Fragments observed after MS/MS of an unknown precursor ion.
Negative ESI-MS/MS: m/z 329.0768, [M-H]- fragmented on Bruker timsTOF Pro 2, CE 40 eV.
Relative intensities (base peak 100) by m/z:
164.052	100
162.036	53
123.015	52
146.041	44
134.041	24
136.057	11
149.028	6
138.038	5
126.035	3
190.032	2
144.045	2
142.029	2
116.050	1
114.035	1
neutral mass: 330.0838
precursor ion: C17H14FN2O2S-
fragments: 164.052 C9H7FNO-, 162.036 C9H5FNO-, 146.041 C9H5FN-, 134.041 C8H5FN-, 123.015 C6H5NS-
formula: C17H15FN2O2S
rdbe: 11
groups: amide; lactam; thioether; benzene ring; aryl fluoride
smiles: CSc1ccccc1NC(=O)C1CC(=O)Nc2cc(F)ccc21
name: 7-fluoro-N-[2-(methylsulfanyl)phenyl]-2-oxo-1,2,3,4-tetrahydroquinoline-4-carboxamide
